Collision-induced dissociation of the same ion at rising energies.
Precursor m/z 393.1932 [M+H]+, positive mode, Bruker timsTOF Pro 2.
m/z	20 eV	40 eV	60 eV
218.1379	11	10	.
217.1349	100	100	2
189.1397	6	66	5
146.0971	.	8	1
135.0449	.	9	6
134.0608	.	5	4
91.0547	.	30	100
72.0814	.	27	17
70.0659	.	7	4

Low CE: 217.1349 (C13H17N2O+) most intense. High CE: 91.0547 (C7H7+) most intense.
What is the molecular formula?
C22H24N4O3
Deduced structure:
C1CC(N(C)Cc2noc(-c3ccc(OC)cc3)n2)C(=O)N1Cc1ccccc1
